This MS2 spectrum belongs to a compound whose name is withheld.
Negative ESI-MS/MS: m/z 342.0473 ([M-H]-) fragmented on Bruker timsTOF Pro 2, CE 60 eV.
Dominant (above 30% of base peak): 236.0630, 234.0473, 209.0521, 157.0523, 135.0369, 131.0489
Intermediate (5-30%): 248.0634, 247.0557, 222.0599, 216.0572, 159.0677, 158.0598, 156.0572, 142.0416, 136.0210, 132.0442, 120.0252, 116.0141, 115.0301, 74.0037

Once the [M-H]- adduct is accounted for, M = 342.0473 + 1.0073 = 343.0546 Da.
formula_candidates=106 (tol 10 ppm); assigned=C15H10FN5O2S; error=+1.9 ppm; rdbe=13
Fragment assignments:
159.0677 C8H7N4-, loss of C7H2FNO2S
157.0523 C8H5N4-, loss of C7H4FNO2S
142.0416 C8H4N3-, loss of C7H5FN2O2S
120.0252 C7H3FN-, loss of C8H6N4O2S
Identified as N#Cc1c(F)cccc1S(=O)(=O)Nc1cccc(-c2nnc[nH]2)c1 (molecular formula C15H10FN5O2S).
